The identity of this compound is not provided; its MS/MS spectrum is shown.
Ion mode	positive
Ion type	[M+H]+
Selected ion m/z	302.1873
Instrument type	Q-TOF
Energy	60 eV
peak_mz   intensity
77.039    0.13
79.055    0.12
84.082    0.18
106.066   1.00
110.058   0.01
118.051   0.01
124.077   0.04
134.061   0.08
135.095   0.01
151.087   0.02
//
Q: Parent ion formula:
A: C17H24N3O2+
Q: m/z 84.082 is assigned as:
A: C5H10N+
Q: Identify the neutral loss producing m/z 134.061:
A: C9H16N2O
Q: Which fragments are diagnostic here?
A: 84.082 = tetrahydropyridinium (piperidine type)
Q: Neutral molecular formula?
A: C17H23N3O2
Q: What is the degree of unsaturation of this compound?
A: 8
Q: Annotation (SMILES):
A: CCc1ccnc(C(=O)NC2CCN(C(=O)C3CC3)CC2)c1
